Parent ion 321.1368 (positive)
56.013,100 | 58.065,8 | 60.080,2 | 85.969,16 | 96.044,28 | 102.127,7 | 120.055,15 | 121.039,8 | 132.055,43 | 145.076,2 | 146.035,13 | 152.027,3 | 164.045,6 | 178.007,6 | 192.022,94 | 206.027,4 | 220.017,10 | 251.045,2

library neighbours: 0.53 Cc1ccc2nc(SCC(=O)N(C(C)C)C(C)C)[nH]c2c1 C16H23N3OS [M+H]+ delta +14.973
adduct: [M+H]+
formula: C15H20N4O2S
fragments: 220.017 C9H6N3O2S+, 192.022 C8H6N3OS+, 146.035 C7H4N3O+, 120.055 C6H6N3+, 96.044 C5H6NO+
groups: amide; thioether; pyridine
smiles: CC(C)N(C(=O)CSc1nc(=O)n2ccccc2n1)C(C)C
instrument: Orbitrap ID-X
collision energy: NCE 60%
